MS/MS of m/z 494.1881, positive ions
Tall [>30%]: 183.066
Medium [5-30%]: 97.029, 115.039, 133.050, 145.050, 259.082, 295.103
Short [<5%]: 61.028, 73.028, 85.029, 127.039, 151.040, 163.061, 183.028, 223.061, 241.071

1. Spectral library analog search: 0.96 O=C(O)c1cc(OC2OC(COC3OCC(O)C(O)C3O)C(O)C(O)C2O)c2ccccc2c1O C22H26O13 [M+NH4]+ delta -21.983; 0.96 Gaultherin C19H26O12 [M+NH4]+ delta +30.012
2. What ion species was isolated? [M+NH4]+
3. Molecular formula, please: C20H28O13
4. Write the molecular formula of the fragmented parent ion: C20H32NO13+
5. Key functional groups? ester, alcohol, methoxy, glycoside, benzene ring
6. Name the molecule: Primeverin
7. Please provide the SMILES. COC(=O)c1ccc(OC)cc1OC1OC(COC2OCC(O)C(O)C2O)C(O)C(O)C1O
8. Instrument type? Orbitrap ID-X
9. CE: NCE 15
